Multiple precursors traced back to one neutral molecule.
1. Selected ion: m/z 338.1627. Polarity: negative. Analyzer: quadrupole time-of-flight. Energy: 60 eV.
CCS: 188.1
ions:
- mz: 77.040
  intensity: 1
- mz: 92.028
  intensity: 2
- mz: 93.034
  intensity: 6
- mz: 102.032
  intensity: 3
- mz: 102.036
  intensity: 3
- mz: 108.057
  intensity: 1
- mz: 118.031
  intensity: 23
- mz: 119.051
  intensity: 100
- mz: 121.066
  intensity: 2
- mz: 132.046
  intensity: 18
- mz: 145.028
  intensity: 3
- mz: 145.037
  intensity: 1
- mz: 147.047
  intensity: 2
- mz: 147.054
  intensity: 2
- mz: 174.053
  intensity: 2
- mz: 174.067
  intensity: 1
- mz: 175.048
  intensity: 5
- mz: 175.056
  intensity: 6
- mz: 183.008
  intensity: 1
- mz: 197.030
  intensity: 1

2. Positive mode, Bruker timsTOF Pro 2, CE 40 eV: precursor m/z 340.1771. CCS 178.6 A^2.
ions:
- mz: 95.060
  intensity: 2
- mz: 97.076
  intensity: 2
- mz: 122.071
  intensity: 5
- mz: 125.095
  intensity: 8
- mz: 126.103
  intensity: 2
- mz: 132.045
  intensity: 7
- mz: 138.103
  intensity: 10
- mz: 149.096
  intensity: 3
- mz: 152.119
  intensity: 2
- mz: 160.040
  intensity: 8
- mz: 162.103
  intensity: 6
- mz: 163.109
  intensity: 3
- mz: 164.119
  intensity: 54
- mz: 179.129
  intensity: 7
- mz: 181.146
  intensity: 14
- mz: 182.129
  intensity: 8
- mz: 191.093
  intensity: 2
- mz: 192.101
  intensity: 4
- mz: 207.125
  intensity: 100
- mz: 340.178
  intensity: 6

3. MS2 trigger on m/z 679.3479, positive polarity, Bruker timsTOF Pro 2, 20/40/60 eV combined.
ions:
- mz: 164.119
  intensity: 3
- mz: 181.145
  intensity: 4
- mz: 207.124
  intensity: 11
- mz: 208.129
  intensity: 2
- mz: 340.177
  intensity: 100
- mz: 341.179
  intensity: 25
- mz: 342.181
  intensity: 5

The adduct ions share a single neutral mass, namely 339.1700 from 338.1627 as [M-H]-, 339.1698 from 340.1771 as [M+H]+, 339.1703 from 679.3479 as [2M+H]+.
formula: C18H21N5O2
fragments: from the [2M+H]+ precursor, 340.177 C18H22N5O2+; 207.124 C10H15N4O+; 181.145 C9H17N4+
smiles: CC(C)c1nnc2n1CC(NC(=O)Cc1noc3ccccc13)CC2
